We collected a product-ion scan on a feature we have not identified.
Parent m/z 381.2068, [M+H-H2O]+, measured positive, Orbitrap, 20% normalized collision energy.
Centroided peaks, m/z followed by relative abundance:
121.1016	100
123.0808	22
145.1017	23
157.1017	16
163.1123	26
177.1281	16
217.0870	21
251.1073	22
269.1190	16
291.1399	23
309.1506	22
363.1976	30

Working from [M+H-H2O]+: M = 381.2068 + 17.0033 = 398.2101 Da.
Filtering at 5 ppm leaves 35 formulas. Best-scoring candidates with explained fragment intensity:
C17H30N6O3S +0.2 ppm, 93%
C21H31FO6 -1.0 ppm, 93%
C24H30O5 +1.9 ppm, 100%
Chosen: C24H30O5. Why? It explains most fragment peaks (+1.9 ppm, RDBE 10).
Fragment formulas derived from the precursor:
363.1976 C24H27O3+, loss of water (H2O)
291.1399 C20H19O2+, loss of C4H10O2
251.1073 C17H15O2+, loss of C7H14O2
163.1123 C11H15O+, loss of C13H14O3
145.1017 C11H13+, loss of C13H16O4
123.0808 C8H11O+, loss of C16H18O3
121.1016 C9H13+, loss of C15H16O4
Structural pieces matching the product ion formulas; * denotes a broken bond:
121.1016 *C=CC(*)C(C)CC#CC
Compound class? Fatty alcohols
Assigned: beraprost / C24H30O5 / CC#CCC(C)C(O)C=CC1C(O)CC2Oc3c(CCCC(=O)O)cccc3C21
